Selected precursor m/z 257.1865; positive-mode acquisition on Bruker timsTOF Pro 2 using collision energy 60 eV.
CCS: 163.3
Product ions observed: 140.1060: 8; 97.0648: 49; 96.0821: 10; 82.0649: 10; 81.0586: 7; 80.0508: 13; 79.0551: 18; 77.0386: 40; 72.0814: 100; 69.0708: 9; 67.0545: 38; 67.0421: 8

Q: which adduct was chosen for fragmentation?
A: [M+H]+
Q: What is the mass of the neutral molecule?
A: 256.1787
Q: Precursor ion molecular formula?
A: C13H25N2O3+
Q: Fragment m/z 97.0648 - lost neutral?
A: C7H16N2O2
Q: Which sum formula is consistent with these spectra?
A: C13H24N2O3
Q: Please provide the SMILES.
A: CCCC(N)C(=O)N1CCOC2(CCOCC2)C1
